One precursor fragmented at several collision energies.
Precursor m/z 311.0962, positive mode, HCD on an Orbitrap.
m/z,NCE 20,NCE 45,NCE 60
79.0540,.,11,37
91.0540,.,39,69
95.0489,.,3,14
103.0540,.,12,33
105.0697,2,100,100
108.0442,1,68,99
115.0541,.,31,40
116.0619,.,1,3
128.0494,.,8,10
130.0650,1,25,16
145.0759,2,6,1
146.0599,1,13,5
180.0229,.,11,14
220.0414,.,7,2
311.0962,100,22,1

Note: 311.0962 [C16H15N4OS+] is the top peak at low CE, replaced by 105.0697 [C8H9+] once the energy is high.
{"adduct": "[M+H]+", "fragments": "105.0697 C8H9+; 103.0540 C8H7+; 91.0540 C7H7+; 79.0540 C6H7+", "formula": "C16H14N4OS", "smiles": "c1ccc(CCc2nn3c(-c4ccoc4C)nnc3s2)cc1"}
